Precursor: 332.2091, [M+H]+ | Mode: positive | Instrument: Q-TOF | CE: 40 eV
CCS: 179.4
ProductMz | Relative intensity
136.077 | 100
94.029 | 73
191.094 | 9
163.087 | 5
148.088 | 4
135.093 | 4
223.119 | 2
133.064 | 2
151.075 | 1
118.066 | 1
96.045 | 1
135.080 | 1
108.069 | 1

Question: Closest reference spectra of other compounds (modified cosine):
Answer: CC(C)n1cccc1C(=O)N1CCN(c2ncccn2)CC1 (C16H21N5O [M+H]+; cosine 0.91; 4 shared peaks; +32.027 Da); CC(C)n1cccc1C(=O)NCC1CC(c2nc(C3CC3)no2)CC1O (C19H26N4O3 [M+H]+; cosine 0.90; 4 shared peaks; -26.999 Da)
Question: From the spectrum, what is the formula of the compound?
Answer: C17H25N5O2
Question: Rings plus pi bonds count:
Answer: 8
Question: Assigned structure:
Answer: c1ccn(C(C)C)c1C(=O)N1CCCCC1c1nc(COC)n[nH]1
